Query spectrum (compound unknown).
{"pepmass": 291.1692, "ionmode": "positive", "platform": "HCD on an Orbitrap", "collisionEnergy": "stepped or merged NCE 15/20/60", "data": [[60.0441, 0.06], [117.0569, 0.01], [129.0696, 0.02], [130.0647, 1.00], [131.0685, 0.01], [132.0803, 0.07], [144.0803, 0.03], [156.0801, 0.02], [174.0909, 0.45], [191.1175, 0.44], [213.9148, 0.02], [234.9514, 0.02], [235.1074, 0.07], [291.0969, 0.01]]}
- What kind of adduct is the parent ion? [M+H]+
- From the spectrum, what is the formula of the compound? C16H22N2O3
- Can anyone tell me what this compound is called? Boc-d-tryptophanol
- Any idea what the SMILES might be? CC(C)(C)OC(=O)NC(CO)Cc1c[nH]c2ccccc12
